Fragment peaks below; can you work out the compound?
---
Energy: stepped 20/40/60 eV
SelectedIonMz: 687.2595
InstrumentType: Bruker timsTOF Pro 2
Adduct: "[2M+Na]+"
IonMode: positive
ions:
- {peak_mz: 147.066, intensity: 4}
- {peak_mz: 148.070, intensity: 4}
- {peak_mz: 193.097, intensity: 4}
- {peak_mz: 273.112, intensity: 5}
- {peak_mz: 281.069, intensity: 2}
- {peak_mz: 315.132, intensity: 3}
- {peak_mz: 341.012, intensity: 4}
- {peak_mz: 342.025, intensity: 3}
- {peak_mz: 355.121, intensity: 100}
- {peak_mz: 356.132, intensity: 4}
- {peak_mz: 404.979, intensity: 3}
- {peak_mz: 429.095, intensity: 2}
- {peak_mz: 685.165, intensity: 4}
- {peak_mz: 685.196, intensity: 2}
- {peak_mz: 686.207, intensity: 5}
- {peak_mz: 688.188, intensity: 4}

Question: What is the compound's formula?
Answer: C15H19F3N2O3
Question: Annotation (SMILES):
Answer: O=C1CCN(CC(O)COc2ccccc2C(F)(F)F)CCN1
Question: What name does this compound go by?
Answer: 1-{2-hydroxy-3-[2-(trifluoromethyl)phenoxy]propyl}-1,4-diazepan-5-one
